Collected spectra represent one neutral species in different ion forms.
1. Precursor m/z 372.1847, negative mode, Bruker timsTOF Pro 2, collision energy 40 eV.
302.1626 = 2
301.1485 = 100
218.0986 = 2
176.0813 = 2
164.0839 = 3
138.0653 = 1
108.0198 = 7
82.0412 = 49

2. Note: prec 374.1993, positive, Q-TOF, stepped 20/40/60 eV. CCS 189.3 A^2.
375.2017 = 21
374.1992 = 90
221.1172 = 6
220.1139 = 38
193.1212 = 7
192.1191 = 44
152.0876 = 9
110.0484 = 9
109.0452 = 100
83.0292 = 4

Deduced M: 373.1920 from 372.1847 as [M-H]-, 373.1920 from 374.1993 as [M+H]+.
{"formula": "C19H24FN5O2", "fragments": "from the [M+H]+ precursor, 220.1139 C13H15FNO+, 192.1191 C12H15FN+, 152.0876 C9H11FN+, 109.0452 C7H6F+", "smiles": "NC(=O)CCn1ccc(NC(=O)C2CCCN(Cc3cccc(F)c3)C2)n1", "name": "N-[1-(2-carbamoylethyl)-1H-pyrazol-3-yl]-1-[(3-fluorophenyl)methyl]piperidine-3-carboxamide"}
